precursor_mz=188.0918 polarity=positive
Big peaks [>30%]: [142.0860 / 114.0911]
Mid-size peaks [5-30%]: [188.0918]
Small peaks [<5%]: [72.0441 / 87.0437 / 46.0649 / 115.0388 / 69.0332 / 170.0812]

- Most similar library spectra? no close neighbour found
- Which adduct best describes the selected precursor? [M+H]+
- Calculate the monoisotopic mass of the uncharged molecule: 187.0845
- Formula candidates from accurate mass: C8H13NO4 (+0.4 ppm)
- Which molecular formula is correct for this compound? C8H13NO4
- Which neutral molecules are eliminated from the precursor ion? CH2O2 (formic acid (or H2O + CO)) to 142.0860
- Proposed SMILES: C(=O)(C1CCC(C(=O)O)O1)N(C)C
- MS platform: Orbitrap ID-X
- Energy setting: NCE 20
